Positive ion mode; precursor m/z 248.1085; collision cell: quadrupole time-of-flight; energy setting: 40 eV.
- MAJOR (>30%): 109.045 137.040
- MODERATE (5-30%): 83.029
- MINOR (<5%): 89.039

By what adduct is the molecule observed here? [M+H-NH3]+
Uncharged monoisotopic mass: 264.1274
Formulas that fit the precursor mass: C15H21O2P (-0.5 ppm), C16H21ClO (-1.2 ppm), C14H17FN2O2 (+1.4 ppm), C12H22FO3P (-4.9 ppm), C9H17F5N2O (+6.3 ppm); 13 CHNOPSFCl formulas within 10 ppm
What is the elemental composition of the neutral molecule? C14H17FN2O2
Q: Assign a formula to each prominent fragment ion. 137.040 C8H6FO+, 109.045 C7H6F+
RDB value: 7
Substructures: amide, benzene ring, piperidine, aryl fluoride
Propose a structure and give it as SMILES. Cc1ccc(F)c(C(=O)N2CCCC(C(N)=O)C2)c1
